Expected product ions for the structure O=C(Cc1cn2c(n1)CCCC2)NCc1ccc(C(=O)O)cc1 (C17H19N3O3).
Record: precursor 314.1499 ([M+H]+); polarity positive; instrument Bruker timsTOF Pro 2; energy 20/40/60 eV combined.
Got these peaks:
strong (>30%): 135.0923 314.1507
medium (5-30%): 107.0521 135.0447 163.0872
weak (<5%): 94.0532 120.0688 296.1402
Ion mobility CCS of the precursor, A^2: 182.9
